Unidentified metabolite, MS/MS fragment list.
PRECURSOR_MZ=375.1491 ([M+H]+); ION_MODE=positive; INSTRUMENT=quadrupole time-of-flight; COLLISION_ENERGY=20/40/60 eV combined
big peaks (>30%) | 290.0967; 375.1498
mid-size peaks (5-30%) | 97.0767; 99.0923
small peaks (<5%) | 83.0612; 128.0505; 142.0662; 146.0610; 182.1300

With [M+H]+ as the ion type, we get M = 375.1491 - 1.0073 = 374.1418.
102 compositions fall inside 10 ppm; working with C18H22N4O3S (+1.5 ppm; RDBE 10).
Major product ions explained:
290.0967 C14H16N3O2S+, loss of C4H7NO
128.0505 C9H6N+, loss of C9H17N3O3S
99.0923 C5H11N2+, loss of C13H12N2O3S
97.0767 C5H9N2+, loss of C13H14N2O3S
Bond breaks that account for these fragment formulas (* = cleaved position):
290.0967 *CN1CCN(S(=O)(=O)c2cccc3cnccc23)CC1
128.0505 *c1cccc2cnccc12
99.0923 *CN1CCN(*)CC1
97.0767 *CN1CCN(*)CC1
Hence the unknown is O=C(CN1CCN(S(=O)(=O)c2cccc3cnccc23)CC1)NC1CC1, corresponding to C18H22N4O3S.
